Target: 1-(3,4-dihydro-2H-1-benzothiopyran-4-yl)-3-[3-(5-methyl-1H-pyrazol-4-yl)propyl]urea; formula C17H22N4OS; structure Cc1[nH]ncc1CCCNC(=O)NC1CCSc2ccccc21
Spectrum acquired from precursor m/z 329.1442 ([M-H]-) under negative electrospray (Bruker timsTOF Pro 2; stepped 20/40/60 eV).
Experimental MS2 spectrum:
Ion m/z & Int. \\
164.054 & 100 \\
136.022 & 34 \\
109.012 & 26 \\
134.007 & 11 \\
329.143 & 11 \\
CCS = 177.1
